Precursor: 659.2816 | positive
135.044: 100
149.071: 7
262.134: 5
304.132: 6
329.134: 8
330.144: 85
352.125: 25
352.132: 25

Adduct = [2M+H]+
Formula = C17H19N3O4
Name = 5-[1-(2-methoxybenzoyl)piperidin-2-yl]-1H-pyrazole-4-carboxylic acid
Smiles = n1cc(C(=O)O)c(C2CCCCN2C(=O)c2ccccc2OC)[nH]1
Instrument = Bruker timsTOF Pro 2
Collision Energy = stepped 20/40/60 eV
Ccs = 246.3
